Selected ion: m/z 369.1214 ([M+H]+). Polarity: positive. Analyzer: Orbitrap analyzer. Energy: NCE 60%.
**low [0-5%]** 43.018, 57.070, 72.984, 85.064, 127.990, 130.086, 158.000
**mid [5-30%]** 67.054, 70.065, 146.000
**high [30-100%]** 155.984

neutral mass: 368.1139
precursor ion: C17H22ClN2O5+
fragments: 155.984 C6H3ClNO2+; 85.064 C5H9O+; 70.065 C4H8N+; 67.054 C5H7+; 57.070 C4H9+
diagnostic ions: 70.065 = pyrrolinium (proline/pyrrolidine immonium), 57.070 = butyl cation
formula: C17H21ClN2O5
rdbe: 8
groups: ester; amide; methoxy; pyridine; pyrrolidine; aryl chloride
smiles: COC(=O)C1CCCN1C(=O)c1cnc(OC2CCOCC2)c(Cl)c1
